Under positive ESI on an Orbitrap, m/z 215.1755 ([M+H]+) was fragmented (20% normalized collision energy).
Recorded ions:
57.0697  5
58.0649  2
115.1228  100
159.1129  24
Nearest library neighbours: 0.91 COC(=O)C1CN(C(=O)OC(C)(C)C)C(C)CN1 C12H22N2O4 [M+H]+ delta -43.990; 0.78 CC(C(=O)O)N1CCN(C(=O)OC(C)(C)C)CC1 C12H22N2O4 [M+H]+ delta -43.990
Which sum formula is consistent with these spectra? C11H22N2O2
Neutral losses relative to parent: C4H8 (butene) to 159.1129; C5H8O2 (a Boc group, as isobutene + CO2) to 115.1228
RDB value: 2
Putative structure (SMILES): CC(C)(C)OC(=O)N1CC(C)NCC1C
